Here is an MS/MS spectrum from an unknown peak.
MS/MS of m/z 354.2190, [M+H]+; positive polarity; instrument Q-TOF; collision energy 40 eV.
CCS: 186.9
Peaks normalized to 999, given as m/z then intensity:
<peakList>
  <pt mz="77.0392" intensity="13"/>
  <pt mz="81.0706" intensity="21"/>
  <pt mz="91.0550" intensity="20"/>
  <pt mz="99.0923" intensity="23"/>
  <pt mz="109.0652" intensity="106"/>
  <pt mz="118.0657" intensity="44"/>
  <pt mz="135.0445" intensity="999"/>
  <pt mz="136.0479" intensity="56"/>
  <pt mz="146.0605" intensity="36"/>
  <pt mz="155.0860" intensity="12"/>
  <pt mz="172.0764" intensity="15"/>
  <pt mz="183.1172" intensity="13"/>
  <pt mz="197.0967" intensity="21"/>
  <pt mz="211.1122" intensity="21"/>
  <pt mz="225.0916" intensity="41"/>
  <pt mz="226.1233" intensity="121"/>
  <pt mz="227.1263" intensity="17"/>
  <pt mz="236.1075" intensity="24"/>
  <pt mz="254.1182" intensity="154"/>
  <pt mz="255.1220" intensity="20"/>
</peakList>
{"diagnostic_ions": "91.0550 = benzyl/tropylium", "formula": "C21H27N3O2", "rdbe": "10", "groups": "amide; tertiary amine; benzene ring; piperazine; furan", "smiles": "CN1CCN(Cc2ccc(CNC(=O)c3occ4c3CCC4)cc2)CC1", "name": "N-({4-[(4-methylpiperazin-1-yl)methyl]phenyl}methyl)-4H,5H,6H-cyclopenta[c]furan-1-carboxamide"}
